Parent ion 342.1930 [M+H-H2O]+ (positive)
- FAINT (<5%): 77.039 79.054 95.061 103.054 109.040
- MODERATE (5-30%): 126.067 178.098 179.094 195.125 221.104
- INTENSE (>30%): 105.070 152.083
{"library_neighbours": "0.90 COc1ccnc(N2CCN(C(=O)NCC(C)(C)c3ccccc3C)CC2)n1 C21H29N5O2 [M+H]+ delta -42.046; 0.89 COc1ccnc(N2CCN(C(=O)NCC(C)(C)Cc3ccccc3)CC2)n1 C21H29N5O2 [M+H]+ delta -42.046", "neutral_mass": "359.1957", "candidate_formulas": "C18H25N5O3 (+1.5 ppm), C14H29F3N3O2P (+3.7 ppm), C13H31FN3O5P (-6.3 ppm), C12H30ClN5O5 (+7.6 ppm); 40 CHNOPSFCl formulas within 10 ppm", "formula": "C18H25N5O3", "fragments": "178.098 C9H12N3O+, 152.083 C7H10N3O+, 109.040 C5H5N2O+, 95.061 C5H7N2+", "smiles": "CCN1C(=O)CCC(C(=O)N(C)Cc2cc(C)on2)C1c1ccnn1C", "instrument": "Bruker timsTOF Pro 2", "collision_energy": "40 eV", "ccs": "170.6"}
